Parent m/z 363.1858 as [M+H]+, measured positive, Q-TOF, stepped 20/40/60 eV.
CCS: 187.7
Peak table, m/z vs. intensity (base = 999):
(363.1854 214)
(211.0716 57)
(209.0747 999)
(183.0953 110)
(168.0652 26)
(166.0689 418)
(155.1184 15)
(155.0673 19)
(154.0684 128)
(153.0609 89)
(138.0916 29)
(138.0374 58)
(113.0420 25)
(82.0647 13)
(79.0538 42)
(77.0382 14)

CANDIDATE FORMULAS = C26H22N2 (+0.6 ppm), C18H26N4O2S (+2.4 ppm), C17H31ClN2O2S (-2.6 ppm), C13H26F4N4OS (+6.0 ppm), C11H23FN10OS (+6.7 ppm); 59 CHNOPSFCl formulas within 10 ppm
FORMULA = C18H26N4O2S
GROUPS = lactam; urea; thiazole
SMILES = O=C1CCC(NC(=O)NCCc2nc3c(s2)CCCC3)C2(CCC2)N1
